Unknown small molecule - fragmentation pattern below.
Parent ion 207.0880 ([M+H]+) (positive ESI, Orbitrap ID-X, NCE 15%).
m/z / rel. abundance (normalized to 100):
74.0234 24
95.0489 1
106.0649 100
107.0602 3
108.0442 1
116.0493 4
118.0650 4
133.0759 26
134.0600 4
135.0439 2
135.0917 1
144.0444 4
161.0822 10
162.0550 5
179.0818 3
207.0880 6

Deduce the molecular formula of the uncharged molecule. C9H10N4O2. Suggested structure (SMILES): [N-]=[N+]=Nc1ccc(CC(N)C(=O)O)cc1. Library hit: 4-Azido-L-phenylalanine.
